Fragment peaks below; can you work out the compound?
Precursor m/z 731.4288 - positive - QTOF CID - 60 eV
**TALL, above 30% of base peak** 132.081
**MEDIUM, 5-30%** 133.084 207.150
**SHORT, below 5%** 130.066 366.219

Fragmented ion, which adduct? [2M+H]+. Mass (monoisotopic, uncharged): 365.2103. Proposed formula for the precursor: C44H55N6O4+. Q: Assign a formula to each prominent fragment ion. 207.150 C12H19N2O+; 132.081 C9H10N+; 130.066 C9H8N+. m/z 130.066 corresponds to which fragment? C9H8N+. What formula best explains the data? C22H27N3O2. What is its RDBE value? 11. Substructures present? amide; secondary amine; benzene ring. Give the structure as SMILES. Cc1ccc(NC(=O)C2Cc3ccccc3CN2)cc1NC(=O)C(C)(C)C.
